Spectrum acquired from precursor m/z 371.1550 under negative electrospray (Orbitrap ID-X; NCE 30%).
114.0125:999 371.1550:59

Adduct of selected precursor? [M-H]-
Monoisotopic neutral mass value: 372.1620
Which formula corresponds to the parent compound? C19H24N4O2S
For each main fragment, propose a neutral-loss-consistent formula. 114.0125 C3H4N3S-
Structure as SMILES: Cc1cccc(C(c2sc3nc(C)nn3c2O)N2CC(C)OC(C)C2)c1
